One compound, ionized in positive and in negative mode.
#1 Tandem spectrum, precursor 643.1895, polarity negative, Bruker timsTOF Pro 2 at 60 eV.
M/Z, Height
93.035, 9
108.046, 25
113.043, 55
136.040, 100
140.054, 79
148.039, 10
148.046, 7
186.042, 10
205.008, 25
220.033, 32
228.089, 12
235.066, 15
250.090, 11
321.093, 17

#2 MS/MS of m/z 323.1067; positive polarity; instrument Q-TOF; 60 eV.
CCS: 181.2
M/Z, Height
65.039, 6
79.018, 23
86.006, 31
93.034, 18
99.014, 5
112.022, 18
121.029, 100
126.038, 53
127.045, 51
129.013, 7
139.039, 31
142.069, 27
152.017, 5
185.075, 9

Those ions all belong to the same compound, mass 322.0984 from 643.1895 as [2M-H]-; 322.0994 from 323.1067 as [M+H]+.
1. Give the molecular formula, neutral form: C15H18N2O4S
2. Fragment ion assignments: from the [2M-H]- precursor, 205.008 C9H5N2O2S-; 148.039 C8H6NO2-; 140.054 C7H10NS-; 136.040 C7H6NO2-; 108.046 C6H6NO-
3. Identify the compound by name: 5-{[(4-tert-butyl-1,3-thiazol-5-yl)formamido]methyl}-2-methylfuran-3-carboxylic acid
4. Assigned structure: Cc1oc(CNC(=O)c2scnc2C(C)(C)C)cc1C(=O)O
